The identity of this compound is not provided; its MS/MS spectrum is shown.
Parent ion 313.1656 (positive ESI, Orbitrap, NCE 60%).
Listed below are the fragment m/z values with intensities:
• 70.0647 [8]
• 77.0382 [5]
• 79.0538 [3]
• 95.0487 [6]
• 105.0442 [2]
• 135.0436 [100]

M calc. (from [M+H]+): 313.1656 - 1.0073 = 312.1583 Da
A 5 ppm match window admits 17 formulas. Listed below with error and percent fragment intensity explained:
C17H20N4O2 -1.0 ppm, 100%
C12H21ClN8 +1.8 ppm, 95%
C16H24O6 +3.3 ppm, 92%
C14H21FN4O3 -4.6 ppm, 100%
Parsimony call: C17H20N4O2 (-1.0 ppm, RDBE 10) beats C14H21FN4O3, which covers the fragments equally but needs more heteroatom kinds.
Fragment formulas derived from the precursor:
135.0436 C8H7O2+, loss of C9H14N4; methylenedioxybenzyl or methoxybenzoyl
95.0487 C6H7O+, loss of C11H14N4O
79.0538 C6H7+, loss of C11H14N4O2
77.0382 C6H5+, loss of C11H16N4O2; phenyl
70.0647 C4H8N+, loss of C13H13N3O2; pyrrolinium (proline/pyrrolidine immonium)
Suggested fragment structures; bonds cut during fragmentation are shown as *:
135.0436 *C(=O)c1ccccc1OC
95.0487 *Oc1ccccc1*
79.0538 *c1ccccc1*
77.0382 *c1ccccc1*
Match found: C17H20N4O2 / COc1ccccc1C(=O)NCc1nccc(N2CCCC2)n1
